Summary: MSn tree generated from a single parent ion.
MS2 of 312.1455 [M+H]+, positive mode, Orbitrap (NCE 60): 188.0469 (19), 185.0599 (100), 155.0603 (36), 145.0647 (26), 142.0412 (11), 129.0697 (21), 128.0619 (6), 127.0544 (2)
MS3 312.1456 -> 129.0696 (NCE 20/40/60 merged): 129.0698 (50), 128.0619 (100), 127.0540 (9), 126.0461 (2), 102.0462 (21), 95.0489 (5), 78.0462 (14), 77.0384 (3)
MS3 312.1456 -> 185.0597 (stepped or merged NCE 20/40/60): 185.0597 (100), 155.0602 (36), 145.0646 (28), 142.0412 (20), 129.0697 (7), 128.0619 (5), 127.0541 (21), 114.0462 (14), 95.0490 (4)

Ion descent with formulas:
C16H18N5O2+ -(C6H9N5O2)-> C10H9+
C16H18N5O2+ -(C4H9N5)-> C12H9O2+
FORMULA	C16H17N5O2
SMILES	CCCn1nnc(NC(=O)c2cc3ccccc3cc2OC)n1
